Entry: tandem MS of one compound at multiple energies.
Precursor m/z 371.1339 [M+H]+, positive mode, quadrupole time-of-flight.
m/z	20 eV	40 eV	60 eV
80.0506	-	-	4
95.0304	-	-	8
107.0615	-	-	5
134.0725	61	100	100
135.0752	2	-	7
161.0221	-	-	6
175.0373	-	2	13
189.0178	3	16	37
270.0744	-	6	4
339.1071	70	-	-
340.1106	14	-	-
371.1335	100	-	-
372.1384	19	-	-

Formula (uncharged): C16H17F3N4O3
Enter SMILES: c1cc(C(=O)NC2CCc3nc(COC)nn3C2)ccc1OC(F)(F)F
Name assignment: N-[2-(methoxymethyl)-5H,6H,7H,8H-[1,2,4]triazolo[1,5-a]pyridin-6-yl]-4-(trifluoromethoxy)benzamide
